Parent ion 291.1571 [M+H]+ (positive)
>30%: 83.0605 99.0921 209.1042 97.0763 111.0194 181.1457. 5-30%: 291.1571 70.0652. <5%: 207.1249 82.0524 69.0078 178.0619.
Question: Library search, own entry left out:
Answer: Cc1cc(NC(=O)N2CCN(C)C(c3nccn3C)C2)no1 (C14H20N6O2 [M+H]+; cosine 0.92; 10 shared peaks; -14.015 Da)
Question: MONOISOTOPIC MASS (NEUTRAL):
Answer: 290.1491
Question: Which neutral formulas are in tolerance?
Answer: C13H18N6O2 (+2.4 ppm), C11H23N4O3P (-3.3 ppm), C7H20F2N6O4 (-5.5 ppm), C15H24F2OS (-6.1 ppm), C14H27O2PS (+9.9 ppm); 21 CHNOPSFCl formulas within 10 ppm
Question: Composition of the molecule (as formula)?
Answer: C13H18N6O2
Question: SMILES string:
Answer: CN1CCN(C(=O)Nc2ccon2)CC1c1nccn1C
Question: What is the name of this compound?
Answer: 4-methyl-3-(1-methyl-1H-imidazol-2-yl)-N-(1,2-oxazol-3-yl)piperazine-1-carboxamide
Question: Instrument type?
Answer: Bruker timsTOF Pro 2
Question: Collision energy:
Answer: 20/40/60 eV combined
Question: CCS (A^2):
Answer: 161.0
